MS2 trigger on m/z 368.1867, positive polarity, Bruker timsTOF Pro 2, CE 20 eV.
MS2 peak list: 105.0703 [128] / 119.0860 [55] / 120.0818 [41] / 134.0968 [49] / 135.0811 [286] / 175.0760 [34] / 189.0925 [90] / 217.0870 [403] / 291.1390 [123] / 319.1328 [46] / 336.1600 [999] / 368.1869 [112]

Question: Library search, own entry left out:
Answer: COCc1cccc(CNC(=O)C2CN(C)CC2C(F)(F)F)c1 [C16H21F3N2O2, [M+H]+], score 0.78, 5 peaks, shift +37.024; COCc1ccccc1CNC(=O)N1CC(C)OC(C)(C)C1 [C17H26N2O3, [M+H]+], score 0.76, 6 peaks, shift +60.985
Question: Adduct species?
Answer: [M+H]+
Question: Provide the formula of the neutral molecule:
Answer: C22H25NO4
Question: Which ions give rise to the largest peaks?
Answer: 336.1600 C21H22NO3+; 291.1390 C20H19O2+; 217.0870 C13H13O3+; 135.0811 C9H11O+; 105.0703 C8H9+
Question: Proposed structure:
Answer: O=C(NCc1ccc(COC)cc1)C1CC12CCOc1ccc(OC)cc12
